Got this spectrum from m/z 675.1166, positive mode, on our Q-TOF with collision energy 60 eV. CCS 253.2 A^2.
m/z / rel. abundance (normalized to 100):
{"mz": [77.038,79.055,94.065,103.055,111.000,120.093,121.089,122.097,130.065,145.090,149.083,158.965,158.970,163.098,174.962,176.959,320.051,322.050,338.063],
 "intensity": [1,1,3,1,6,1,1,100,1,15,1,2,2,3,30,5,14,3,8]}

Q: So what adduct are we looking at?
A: [2M+H]+
Q: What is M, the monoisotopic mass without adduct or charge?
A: 337.0539
Q: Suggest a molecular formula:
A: C16H16ClNO3S
Q: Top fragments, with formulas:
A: 320.051 C16H15ClNO2S+, 145.090 C10H11N+, 122.097 C8H12N+, 94.065 C6H8N+
Q: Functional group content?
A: amide, sulfone, benzene ring, aryl chloride
Q: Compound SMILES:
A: CCc1ccc(NC(=O)CS(=O)(=O)c2ccc(Cl)cc2)cc1
